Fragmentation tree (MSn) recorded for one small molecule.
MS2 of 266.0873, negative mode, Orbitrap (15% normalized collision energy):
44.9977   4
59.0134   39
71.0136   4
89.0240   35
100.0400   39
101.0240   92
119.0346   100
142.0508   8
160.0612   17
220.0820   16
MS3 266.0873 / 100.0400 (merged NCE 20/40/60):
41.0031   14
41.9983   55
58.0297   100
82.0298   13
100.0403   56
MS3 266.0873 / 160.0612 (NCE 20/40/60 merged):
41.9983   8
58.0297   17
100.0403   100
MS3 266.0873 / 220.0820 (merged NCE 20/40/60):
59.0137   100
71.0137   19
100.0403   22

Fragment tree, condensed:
C9H16NO8-, minus C5H10O6 gives C4H6NO2-
C9H16NO8-, minus C3H6O4 gives C6H10NO4-
C9H16NO8-, minus CH2O2 gives C8H14NO6-
adduct	[M+HCOO]-
formula	C8H15NO6
class	Organic oxygen compounds > Organooxygen compounds > Carbohydrates and carbohydrate conjugates
smiles	OC1C(O)C(CO)OC(O)C1NC(C)=O
reported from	Homo sapiens, Escherichia coli, Caenorhabditis elegans
